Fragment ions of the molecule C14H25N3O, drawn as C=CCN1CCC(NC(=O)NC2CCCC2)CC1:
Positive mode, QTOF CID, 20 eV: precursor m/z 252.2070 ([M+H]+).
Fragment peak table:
<peakList>
  <Peak productMz="124.112" ab="74"/>
  <Peak productMz="141.139" ab="77"/>
  <Peak productMz="167.118" ab="83"/>
  <Peak productMz="252.208" ab="100"/>
</peakList>
Collision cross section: 162.7
